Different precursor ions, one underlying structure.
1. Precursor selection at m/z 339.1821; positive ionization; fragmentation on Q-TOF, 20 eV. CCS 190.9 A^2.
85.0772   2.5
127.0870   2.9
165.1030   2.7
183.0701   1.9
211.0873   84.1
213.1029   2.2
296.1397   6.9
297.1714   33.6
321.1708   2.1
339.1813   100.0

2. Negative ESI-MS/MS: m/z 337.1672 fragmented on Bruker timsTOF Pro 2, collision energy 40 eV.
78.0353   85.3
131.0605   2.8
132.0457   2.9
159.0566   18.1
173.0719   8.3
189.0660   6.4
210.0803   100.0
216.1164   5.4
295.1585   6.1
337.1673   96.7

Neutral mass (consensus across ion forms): 338.1748 from 339.1821 as [M+H]+, 338.1745 from 337.1672 as [M-H]-
Q: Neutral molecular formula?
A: C19H22N4O2
Q: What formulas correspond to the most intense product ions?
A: from the [M+H]+ precursor, 297.1714 C17H21N4O+, 296.1397 C17H18N3O2+, 211.0873 C13H11N2O+
Q: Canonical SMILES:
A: CC(=O)N1CCN(Cc2cccc(NC(=O)c3ccncc3)c2)CC1
